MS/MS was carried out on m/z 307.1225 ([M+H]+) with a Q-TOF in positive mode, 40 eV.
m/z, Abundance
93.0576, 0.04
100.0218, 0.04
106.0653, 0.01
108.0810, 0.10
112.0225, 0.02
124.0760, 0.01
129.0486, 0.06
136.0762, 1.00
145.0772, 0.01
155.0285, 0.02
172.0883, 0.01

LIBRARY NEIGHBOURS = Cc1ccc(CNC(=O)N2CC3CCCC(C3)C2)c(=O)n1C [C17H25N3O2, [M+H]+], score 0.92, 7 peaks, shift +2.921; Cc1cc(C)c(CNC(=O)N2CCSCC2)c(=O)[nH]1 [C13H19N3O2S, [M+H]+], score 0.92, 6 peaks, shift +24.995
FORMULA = C14H18N4O2S
PRECURSOR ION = C14H19N4O2S+
FRAGMENTS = 136.0762 C8H10NO+, 129.0486 C5H9N2S+, 108.0810 C7H10N+, 100.0218 C4H6NS+, 93.0576 C6H7N+
NAME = 1-[(4,6-dimethyl-2-oxo-1,2-dihydropyridin-3-yl)methyl]-3-[(2-methyl-1,3-thiazol-5-yl)methyl]urea
SMILES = Cc1cc(C)[nH]c(=O)c1CNC(=O)NCc1cnc(C)s1
